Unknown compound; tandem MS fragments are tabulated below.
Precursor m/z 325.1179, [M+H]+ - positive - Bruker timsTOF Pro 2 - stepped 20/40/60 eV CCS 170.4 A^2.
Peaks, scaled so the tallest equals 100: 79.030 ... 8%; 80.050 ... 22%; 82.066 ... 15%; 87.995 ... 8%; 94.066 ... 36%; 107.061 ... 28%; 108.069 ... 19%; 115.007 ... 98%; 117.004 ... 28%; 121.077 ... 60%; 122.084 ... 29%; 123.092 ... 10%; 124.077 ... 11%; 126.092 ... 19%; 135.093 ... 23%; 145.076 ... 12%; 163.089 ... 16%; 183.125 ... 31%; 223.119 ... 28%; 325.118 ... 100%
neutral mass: 324.1102
precursor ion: C13H18ClN6O2+
formula: C13H17ClN6O2
rdbe: 8
groups: amide, methoxy, pyrrolidine, pyrazole, aryl chloride
smiles: COC1CN(C(=O)Cn2cc(Cl)cn2)CC1c1cn(C)nn1
